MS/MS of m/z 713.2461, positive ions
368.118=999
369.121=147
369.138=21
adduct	[2M+Na]+
formula	C18H17F2N3O2
instrument	Bruker timsTOF Pro 2
collision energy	20 eV
ccs	256.7
